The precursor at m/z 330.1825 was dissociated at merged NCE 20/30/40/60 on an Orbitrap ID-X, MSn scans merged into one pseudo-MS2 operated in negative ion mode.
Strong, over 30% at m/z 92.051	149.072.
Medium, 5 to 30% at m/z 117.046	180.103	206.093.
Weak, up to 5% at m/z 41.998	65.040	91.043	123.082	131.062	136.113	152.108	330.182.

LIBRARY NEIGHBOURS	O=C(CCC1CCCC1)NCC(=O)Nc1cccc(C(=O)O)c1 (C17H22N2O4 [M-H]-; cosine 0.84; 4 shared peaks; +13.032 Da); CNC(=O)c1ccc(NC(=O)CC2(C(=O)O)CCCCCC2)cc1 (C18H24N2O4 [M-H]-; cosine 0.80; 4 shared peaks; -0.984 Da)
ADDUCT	[M-H]-
FORMULA	C18H25N3O3
SMILES	CNC(=O)c1ccc(NC(=O)CNC(=O)CCC2CCCC2)cc1
